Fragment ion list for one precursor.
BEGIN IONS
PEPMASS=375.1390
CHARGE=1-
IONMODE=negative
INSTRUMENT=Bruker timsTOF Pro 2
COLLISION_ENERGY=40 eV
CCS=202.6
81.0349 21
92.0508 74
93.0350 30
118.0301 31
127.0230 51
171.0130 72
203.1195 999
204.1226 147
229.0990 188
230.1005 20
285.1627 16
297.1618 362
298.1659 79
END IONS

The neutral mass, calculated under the [M-H]- assumption, is 375.1390 + 1.0073 = 376.1463 Da.
Accurate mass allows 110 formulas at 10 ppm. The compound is C19H24N2O4S (+1.6 ppm, 9 rings plus double bonds).
Interpretation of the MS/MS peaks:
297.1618 C18H21N2O2-, loss of CH2O2S
229.0990 C13H13N2O2-, loss of C6H10O2S
203.1195 C12H15N2O-, loss of C7H8O3S
171.0130 C7H7O3S-, loss of C12H16N2O
127.0230 C6H7OS-, loss of C13H16N2O3
118.0301 C7H4NO-, loss of C12H19NO3S
92.0508 C6H6N-, loss of C13H17NO4S
Structural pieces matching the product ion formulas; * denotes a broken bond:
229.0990 *C(=O)Nc1ccc(C(=O)NC2CCCC2)cc1
203.1195 *Nc1ccc(C(=O)NC2CCCC2)cc1
171.0130 *C(=O)CC1(C(=O)O)CCSC1
92.0508 *Nc1ccc(*)cc1
Candidate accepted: O=C(CC1(C(=O)O)CCSC1)Nc1ccc(C(=O)NC2CCCC2)cc1, C19H24N2O4S.
